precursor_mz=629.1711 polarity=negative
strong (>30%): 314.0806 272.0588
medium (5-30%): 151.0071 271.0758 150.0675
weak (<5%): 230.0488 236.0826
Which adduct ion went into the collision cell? [2M-H]-. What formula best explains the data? C15H14ClN5O. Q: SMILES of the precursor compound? N#Cc1ccc(Cl)cc1N1CCC(c2cc(O)nc(N)n2)C1. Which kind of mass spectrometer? Bruker timsTOF Pro 2. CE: 60 eV. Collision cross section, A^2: 273.2.
